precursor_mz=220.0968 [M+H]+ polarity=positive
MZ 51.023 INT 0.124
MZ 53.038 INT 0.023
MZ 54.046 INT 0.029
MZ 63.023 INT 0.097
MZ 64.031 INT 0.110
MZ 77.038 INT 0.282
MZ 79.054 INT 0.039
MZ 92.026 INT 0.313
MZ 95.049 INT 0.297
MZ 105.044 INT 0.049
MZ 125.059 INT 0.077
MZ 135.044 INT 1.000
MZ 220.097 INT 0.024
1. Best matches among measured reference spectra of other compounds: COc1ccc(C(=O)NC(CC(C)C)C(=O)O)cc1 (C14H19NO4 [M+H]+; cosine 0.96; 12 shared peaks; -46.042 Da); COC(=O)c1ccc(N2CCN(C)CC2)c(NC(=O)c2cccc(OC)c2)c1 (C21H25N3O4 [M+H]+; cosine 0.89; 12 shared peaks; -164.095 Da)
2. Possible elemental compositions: C12H13NO3 (-0.1 ppm), C10H15F2NS (+0.9 ppm), C7H14ClN5O (+3.8 ppm), C6H14N5O2P (+4.6 ppm)
3. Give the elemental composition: C12H13NO3
4. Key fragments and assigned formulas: 135.044 C8H7O2+, 95.049 C6H7O+, 92.026 C6H4O+, 79.054 C6H7+, 77.038 C6H5+, 64.031 C5H4+, 63.023 C5H3+, 51.023 C4H3+
5. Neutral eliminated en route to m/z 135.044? C4H7NO
6. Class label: Benzoic acids and derivatives
7. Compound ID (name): aniracetam
8. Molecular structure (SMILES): COc1ccc(C(=O)N2CCCC2=O)cc1
9. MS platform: Orbitrap ID-X, MSn scans merged into one pseudo-MS2
10. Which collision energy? NCE 15/20/40/60 merged
